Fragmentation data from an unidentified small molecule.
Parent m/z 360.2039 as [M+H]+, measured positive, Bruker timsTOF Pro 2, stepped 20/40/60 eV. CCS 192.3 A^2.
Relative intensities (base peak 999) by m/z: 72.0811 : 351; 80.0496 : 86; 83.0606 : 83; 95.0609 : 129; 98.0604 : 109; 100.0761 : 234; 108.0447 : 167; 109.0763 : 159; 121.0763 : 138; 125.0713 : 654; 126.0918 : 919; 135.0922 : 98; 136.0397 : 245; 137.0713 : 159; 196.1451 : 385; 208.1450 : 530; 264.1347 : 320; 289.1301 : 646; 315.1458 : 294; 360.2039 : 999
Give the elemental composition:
C18H25N5O3
Report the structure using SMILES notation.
CCN1CCOC(CNC(=O)c2cc(C3CC3)no2)C1c1ccnn1C
What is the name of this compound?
3-cyclopropyl-N-{[(2S,3S)-4-ethyl-3-(1-methyl-1H-pyrazol-5-yl)morpholin-2-yl]methyl}-1,2-oxazole-5-carboxamide
